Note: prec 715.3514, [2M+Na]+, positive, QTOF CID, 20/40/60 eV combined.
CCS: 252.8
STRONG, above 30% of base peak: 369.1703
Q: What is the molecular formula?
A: C18H23FN4O2
Q: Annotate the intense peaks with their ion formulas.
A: 369.1703 C18H23FN4NaO2+
